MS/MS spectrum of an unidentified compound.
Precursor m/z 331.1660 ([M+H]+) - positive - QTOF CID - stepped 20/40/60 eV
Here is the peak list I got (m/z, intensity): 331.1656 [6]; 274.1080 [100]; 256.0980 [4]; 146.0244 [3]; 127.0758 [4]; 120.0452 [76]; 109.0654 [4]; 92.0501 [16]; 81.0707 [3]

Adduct [M+H]+ -> M = 331.1660 - 1.0073 = 330.1587 Da
Formula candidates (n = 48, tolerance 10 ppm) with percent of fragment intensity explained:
C11H22N8O2S +0.2 ppm, 99%
C18H22N2O4 +2.3 ppm, 100%
C13H23ClN6O2 +4.9 ppm, 99%
Candidate C18H22N2O4 preferred (+2.3 ppm, RDBE 9); candidates such as C11H22N8O2S achieve the same coverage only with more heteroatom kinds.
Fragment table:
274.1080 C15H16NO4+, loss of C3H7N
127.0758 C7H11O2+, loss of C11H12N2O2
120.0452 C7H6NO+, loss of C11H17NO3
109.0654 C7H9O+, loss of C11H14N2O3
92.0501 C6H6N+, loss of C12H17NO4
For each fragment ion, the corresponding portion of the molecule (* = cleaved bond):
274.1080 *C(=O)c1ccc(NC(=O)CC2(C(=O)O)CCCC2)cc1
127.0758 *CC1(C(=O)O)CCCC1
92.0501 *Nc1ccc(*)cc1
Hit: 1-({[4-(cyclopropylcarbamoyl)phenyl]carbamoyl}methyl)cyclopentane-1-carboxylic acid, C18H22N2O4, c1cc(NC(=O)CC2(C(=O)O)CCCC2)ccc1C(=O)NC1CC1
